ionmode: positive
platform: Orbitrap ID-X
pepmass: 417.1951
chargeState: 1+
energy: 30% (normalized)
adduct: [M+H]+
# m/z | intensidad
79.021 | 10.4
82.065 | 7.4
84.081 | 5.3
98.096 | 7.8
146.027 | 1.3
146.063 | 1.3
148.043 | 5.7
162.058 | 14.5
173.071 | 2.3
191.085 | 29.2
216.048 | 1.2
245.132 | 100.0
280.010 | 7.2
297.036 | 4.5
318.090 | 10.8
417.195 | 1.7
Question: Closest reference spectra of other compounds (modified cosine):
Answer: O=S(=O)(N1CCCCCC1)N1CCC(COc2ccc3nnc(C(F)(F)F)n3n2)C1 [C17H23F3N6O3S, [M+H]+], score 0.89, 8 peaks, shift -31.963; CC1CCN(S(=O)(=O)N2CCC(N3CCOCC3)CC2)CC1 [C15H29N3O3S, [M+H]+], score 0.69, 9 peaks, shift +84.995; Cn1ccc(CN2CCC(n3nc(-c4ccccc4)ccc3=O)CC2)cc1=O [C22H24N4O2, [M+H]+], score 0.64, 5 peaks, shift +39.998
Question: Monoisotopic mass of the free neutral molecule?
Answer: 416.1882
Question: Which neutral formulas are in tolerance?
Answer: C19H30F2N4S2 (-0.4 ppm), C21H28N4O3S (-0.9 ppm), C20H32O7S (+2.3 ppm), C16H31F2N2O6P (-2.3 ppm), C20H33Cl2F3O (+4.2 ppm); 65 CHNOPSFCl formulas within 5 ppm
Question: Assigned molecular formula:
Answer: C21H28N4O3S
Question: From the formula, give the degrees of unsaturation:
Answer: 10
Question: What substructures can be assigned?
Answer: sulfonamide, benzene ring, pyrrolidine
Question: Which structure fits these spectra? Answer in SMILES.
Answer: O=S(=O)(N1CCCCCC1)N1CCC(COc2ccc(-c3ccccc3)nn2)C1
Question: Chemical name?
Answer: 1-[(3-{[(6-phenylpyridazin-3-yl)oxy]methyl}pyrrolidin-1-yl)sulfonyl]azepane
